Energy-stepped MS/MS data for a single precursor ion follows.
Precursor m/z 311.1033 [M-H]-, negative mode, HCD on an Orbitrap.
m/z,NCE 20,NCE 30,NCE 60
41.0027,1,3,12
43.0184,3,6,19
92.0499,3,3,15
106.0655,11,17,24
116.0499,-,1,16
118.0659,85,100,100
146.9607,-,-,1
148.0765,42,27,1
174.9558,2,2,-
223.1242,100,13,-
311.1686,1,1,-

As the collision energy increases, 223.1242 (C15H15N2-) gives way to 118.0659 (C8H8N-) as the dominant ion.
Annotated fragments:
223.1242 C15H15N2-, 148.0765 C9H10NO-, 118.0659 C8H8N-, 116.0499 C8H6N-, 106.0655 C7H8N-, 92.0499 C6H6N-, 43.0184 C2H3O-, 41.0027 C2HO-
Elemental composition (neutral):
C17H16N2O4
Proposed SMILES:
O=C(Nc1ccccc1)OCC1CN(c2ccccc2)C(=O)O1
